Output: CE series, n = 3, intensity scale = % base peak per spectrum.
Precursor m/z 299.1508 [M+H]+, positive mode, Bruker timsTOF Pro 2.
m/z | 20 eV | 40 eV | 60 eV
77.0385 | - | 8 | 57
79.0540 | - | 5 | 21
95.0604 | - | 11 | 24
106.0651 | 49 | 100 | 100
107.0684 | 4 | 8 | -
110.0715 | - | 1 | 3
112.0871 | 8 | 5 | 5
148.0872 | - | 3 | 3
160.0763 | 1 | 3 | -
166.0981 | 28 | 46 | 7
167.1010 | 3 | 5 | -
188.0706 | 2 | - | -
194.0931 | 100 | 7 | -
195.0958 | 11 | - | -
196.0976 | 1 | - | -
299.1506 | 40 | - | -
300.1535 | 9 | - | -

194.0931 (C9H12N3O2+) is most intense at low collision energy but is overtaken by 106.0651 (C7H8N+) at high collision energy.
{"fragments": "194.0931 C9H12N3O2+, 166.0981 C8H12N3O+, 106.0651 C7H8N+, 95.0604 C5H7N2+, 79.0540 C6H7+, 77.0385 C6H5+", "formula": "C16H18N4O2", "smiles": "Cc1n[nH]c(C)c1NC(=O)C1CC(=O)N(c2ccccc2)C1"}
